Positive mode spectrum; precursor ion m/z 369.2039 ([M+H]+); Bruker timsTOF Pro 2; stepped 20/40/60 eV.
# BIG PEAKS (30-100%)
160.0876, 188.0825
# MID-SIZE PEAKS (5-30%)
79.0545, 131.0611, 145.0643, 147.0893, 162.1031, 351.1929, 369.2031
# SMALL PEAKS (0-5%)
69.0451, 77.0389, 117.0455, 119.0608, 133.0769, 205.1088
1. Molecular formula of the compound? C19H24N6O2
2. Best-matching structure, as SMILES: CN(C)c1nc2cc(C(=O)NC3CC(Cn4cccn4)CC3O)ccc2[nH]1
